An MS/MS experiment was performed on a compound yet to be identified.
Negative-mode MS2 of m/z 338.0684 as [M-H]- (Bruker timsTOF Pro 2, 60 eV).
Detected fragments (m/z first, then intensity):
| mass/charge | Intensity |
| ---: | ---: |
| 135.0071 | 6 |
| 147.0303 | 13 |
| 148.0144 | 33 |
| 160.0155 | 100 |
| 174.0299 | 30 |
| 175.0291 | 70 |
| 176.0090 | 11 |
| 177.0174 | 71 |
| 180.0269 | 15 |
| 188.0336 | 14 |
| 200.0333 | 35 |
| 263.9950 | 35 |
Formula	C13H16F3NO4S
Smiles	c1c(OC)cc(S(=O)(=O)NC2CCCOC2)cc1C(F)(F)F
